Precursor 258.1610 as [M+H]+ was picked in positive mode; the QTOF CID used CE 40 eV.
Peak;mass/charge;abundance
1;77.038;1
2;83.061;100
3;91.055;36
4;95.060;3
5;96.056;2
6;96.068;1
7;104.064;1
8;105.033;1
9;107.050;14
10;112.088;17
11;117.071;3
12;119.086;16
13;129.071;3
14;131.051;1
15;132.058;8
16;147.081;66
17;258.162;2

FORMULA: C15H19N3O
FRAGMENTS: 147.081 C10H11O+; 119.086 C9H11+; 117.071 C9H9+; 112.088 C5H10N3+; 107.050 C7H7O+; 91.055 C7H7+; 83.061 C4H7N2+
DIAGNOSTIC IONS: 91.055 = benzyl/tropylium
NAME: N-[(1-methyl-1H-imidazol-5-yl)methyl]-2,3,4,5-tetrahydro-1-benzoxepin-5-amine
SMILES: Cn1cncc1CNC1CCCOc2ccccc21
